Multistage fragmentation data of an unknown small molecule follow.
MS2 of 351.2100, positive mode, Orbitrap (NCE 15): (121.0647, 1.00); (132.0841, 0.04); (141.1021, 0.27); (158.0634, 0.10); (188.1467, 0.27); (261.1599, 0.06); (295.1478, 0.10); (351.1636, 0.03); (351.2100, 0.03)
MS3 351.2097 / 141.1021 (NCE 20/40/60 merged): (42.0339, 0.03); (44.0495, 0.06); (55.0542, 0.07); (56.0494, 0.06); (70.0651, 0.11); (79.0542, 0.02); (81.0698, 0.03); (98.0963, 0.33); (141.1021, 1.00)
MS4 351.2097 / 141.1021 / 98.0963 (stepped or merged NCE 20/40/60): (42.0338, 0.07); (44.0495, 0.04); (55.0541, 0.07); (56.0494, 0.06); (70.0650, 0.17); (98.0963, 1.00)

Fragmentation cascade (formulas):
C19H31N2O2S+, minus C12H18OS gives C7H13N2O+, minus CHNO gives C6H12N+
Which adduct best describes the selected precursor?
[M+H]+
Which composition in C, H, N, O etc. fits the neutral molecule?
C19H30N2O2S
Molecular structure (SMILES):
COc1ccc(CNC(=O)N2CCCCC2CSC(C)(C)C)cc1
